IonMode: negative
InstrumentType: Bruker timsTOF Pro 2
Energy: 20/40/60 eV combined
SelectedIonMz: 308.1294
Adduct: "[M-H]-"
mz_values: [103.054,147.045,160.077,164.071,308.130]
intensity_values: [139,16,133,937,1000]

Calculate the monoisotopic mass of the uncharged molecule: 309.1365. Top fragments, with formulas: 164.071 C9H10NO2-, 160.077 C10H10NO-, 103.054 C8H7-. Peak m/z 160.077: C10H10NO-. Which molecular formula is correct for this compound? C19H19NO3. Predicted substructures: carboxylic acid; amide; benzene ring. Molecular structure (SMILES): c1cccc2c1C(C(=O)NC(CC(=O)O)c1ccccc1)CC2.
